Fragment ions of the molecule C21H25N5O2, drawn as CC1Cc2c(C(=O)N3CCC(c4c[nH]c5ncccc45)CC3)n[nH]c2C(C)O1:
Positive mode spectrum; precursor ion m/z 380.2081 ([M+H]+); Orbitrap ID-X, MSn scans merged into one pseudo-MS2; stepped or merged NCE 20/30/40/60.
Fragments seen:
**major** 202.134 [C12H16N3+]	67.018 [C4H3O+]	185.107 [C12H13N2+]	380.208 [C21H26N5O2+]	135.055 [C7H7N2O+]	197.092	179.082 [C9H11N2O2+]	147.092 [C9H11N2+]
